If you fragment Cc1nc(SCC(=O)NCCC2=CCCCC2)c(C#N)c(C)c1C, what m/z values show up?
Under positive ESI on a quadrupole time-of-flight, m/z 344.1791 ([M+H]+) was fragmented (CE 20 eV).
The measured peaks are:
109.102	22	C8H13+
191.064	65	C10H11N2S+
219.059	999	C11H11N2OS+
221.056	55
236.086	37	C11H14N3OS+
344.180	168	C19H26N3OS+
CCS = 190.7
